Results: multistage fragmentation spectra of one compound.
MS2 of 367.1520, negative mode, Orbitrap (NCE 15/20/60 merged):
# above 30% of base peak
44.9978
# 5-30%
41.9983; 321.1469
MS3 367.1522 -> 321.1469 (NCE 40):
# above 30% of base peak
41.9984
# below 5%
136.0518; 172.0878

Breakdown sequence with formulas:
C18H19N6O3- -(CH2O2)-> C17H17N6O-
adduct	[M+HCOO]-
formula	C17H18N6O
smiles	NC(=O)c1cnccc1N1CCC(c2nnc3ccccn23)CC1
